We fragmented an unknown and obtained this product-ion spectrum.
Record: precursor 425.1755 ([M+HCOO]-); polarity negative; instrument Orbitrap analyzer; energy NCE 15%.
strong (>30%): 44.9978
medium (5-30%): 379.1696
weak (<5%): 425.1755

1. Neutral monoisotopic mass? 380.1770
2. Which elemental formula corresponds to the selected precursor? C20H29N2O6S-
3. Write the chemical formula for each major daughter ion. 379.1696 C19H27N2O4S-
4. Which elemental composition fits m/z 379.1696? C19H27N2O4S-
5. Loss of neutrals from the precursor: CH2O2 (formic acid from the adduct) to 379.1696
6. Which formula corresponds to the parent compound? C19H28N2O4S
7. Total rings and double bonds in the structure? 7
8. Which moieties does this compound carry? sulfone, urea, benzene ring, piperidine
9. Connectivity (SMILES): CS(=O)(=O)c1ccc(CNC(=O)N2CCC(C3CCOCC3)CC2)cc1
